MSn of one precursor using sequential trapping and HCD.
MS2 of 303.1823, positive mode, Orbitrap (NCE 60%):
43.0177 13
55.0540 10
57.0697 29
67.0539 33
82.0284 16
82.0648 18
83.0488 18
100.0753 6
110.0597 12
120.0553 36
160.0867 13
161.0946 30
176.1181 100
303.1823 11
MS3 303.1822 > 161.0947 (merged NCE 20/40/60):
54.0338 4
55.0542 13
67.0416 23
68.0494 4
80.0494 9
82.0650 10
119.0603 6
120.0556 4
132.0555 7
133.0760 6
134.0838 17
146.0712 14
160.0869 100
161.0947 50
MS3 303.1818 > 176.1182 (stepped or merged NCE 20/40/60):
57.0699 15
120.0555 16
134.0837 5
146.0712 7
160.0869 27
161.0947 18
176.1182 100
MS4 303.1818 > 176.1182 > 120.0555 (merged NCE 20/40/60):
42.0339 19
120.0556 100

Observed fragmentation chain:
C16H23N4O2+ -(C7H12NO2)-> C9H11N3+
C16H23N4O2+ -(C6H9NO2)-> C10H14N3+ -(C4H8)-> C6H6N3+
1. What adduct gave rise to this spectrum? [M+H]+
2. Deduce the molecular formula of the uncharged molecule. C16H22N4O2
3. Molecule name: 2-tert-butyl-N-[(oxolan-2-yl)methyl]imidazo[1,2-b]pyridazine-6-carboxamide
4. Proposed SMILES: CC(C)(C)c1cn2nc(C(=O)NCC3CCCO3)ccc2n1
